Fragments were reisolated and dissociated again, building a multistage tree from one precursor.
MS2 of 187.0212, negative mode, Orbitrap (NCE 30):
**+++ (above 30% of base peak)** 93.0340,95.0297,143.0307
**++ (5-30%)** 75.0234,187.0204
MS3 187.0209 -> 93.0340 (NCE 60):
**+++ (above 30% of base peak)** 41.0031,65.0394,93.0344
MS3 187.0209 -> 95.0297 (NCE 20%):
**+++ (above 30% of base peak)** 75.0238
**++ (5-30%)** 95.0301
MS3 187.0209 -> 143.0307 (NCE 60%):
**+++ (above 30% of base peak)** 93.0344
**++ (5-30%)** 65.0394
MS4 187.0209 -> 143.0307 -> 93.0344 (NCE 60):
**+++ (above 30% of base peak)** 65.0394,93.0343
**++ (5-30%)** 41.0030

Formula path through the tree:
C8H5F2O3- -(C2F2O2)-> C6H5O-
C8H5F2O3- -(C2HFO3)-> C6H4F-
C8H5F2O3- -(CO2)-> C7H5F2O- -(CF2)-> C6H5O-
- Fragmented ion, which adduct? [M-H]-
- Provide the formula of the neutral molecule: C8H6F2O3
- Can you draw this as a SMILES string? c1(OC(F)F)cccc(C(=O)O)c1
- What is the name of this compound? 3-(Difluoromethoxy)benzoic acid
